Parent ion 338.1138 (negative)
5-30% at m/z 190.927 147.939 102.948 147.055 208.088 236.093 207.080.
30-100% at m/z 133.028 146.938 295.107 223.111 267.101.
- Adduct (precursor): [M-H]-
- If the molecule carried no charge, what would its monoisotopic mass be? 339.1219
- Best-fit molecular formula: C18H17N3O4
- Sum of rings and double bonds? 12
- What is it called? )(E)-)1-(4-methoxyphenyl)-2-(3-oxo-1H-2-benzofuran-1-yl)ethylidene(amino(urea
- Resolved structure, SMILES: COc1ccc(C(CC2OC(=O)c3ccccc32)=NNC(N)=O)cc1
- Which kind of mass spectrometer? Orbitrap ID-X
- Which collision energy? 20% (normalized)
